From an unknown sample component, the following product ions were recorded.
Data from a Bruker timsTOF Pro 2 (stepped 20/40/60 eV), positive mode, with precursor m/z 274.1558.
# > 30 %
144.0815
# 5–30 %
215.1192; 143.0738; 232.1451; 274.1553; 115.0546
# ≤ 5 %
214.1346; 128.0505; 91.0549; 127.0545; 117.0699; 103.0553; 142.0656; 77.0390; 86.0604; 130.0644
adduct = [M+H]+
neutral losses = C2H2O (ketene) to 232.1451
formula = C15H19N3O2
rdbe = 8
groups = amide; benzene ring; indole
smiles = O=C(Cn1cc(C)c2ccccc21)NCCNC(C)=O
